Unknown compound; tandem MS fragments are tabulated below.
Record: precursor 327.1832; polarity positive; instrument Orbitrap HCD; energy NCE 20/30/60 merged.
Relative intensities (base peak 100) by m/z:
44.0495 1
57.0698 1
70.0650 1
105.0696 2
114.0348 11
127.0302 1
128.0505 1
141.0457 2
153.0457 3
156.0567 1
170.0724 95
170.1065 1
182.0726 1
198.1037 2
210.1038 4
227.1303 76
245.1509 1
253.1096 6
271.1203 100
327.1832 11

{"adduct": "[M+H]+", "neutral_mass": "326.1754", "precursor_ion": "C15H24FN4O3+", "neutral_losses": "C4H8 (butene) to 271.1203; C5H8O2 (C5H8O2 (Boc group as isobutene + CO2)) to 227.1303", "formula": "C15H23FN4O3", "rdbe": "6", "smiles": "Cc1nc(N(C)CC2CN(C(=O)OC(C)(C)C)C2)[nH]c(=O)c1F"}
